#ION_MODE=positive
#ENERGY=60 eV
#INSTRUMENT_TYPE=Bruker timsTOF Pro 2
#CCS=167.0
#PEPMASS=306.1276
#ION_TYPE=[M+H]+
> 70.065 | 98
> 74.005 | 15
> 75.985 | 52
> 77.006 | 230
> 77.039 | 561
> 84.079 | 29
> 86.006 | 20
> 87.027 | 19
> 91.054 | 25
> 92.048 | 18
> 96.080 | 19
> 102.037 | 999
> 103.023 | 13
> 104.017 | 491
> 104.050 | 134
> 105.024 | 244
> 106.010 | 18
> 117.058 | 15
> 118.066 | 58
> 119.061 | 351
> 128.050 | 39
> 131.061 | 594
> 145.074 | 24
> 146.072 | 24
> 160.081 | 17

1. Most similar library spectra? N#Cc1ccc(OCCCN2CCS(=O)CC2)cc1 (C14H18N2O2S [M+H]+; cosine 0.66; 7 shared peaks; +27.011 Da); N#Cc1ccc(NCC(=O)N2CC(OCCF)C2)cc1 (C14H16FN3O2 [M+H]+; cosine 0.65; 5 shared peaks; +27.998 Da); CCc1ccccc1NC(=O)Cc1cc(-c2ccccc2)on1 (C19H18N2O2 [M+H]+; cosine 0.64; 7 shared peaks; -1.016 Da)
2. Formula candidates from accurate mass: C15H19N3O2S (+1.7 ppm), C12H23ClF3NS (+3.7 ppm), C20H16FNO (-4.2 ppm), C16H20NO3P (+7.4 ppm); 39 CHNOPSFCl formulas within 10 ppm
3. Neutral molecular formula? C15H19N3O2S
4. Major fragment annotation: 131.061 C8H7N2+; 102.037 C4H8NS+; 77.039 C6H5+
5. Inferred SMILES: C1CN(Cc2nc(-c3ccccc3)no2)C(C)(C)CS1=O
